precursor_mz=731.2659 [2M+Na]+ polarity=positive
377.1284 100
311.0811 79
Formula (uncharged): C20H19FN2O3
Instrument: Bruker timsTOF Pro 2
Which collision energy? 40 eV
CCS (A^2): 256.6
